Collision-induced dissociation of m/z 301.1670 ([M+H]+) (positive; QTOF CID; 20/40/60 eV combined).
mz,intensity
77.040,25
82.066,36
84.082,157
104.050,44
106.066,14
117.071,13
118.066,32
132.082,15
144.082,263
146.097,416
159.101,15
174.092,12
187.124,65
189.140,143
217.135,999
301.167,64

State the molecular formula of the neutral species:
C16H20N4O2
Any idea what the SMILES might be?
Cc1nnc(CN(C)C2CCCN(c3ccccc3)C2=O)o1
Name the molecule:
3-{methyl[(5-methyl-1,3,4-oxadiazol-2-yl)methyl]amino}-1-phenylpiperidin-2-one
